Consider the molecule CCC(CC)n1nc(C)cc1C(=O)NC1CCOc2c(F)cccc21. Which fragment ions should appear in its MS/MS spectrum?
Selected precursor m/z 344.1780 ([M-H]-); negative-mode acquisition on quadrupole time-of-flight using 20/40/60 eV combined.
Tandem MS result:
344.1780:1.00 [C19H23FN3O2-]; 316.1461:0.97 [C17H19FN3O2-]; 194.1298:0.05 [C10H16N3O-]; 192.0461:0.04 [C10H7FNO2-]; 138.0357:0.16 [C7H5FNO-]; 136.0205:0.16 [C7H3FNO-]; 111.0245:0.42 [C9H3-]; 110.0963:0.05; 81.0450:0.24 [C4H5N2-]
CCS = 209.2
